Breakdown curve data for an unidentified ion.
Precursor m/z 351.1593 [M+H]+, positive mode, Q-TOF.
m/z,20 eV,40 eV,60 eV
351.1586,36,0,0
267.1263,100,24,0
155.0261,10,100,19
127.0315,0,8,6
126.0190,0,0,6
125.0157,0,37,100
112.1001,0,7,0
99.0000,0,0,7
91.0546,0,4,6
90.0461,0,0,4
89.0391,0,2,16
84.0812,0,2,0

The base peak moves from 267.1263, C14H20ClN2O+, at the lowest energy to 125.0157, C7H6Cl+, at the highest.
Peak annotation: 267.1263 C14H20ClN2O+; 155.0261 C8H8ClO+; 125.0157 C7H6Cl+; 89.0391 C7H5+
Best-fit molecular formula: C17H23ClN4O2
Library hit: 1-[(5-chloro-2-methoxyphenyl)methyl]-4-[1-(3-methyl-1,2,4-oxadiazol-5-yl)ethyl]piperazine
Annotated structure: COc1ccc(Cl)cc1CN1CCN(C(C)c2nc(C)no2)CC1
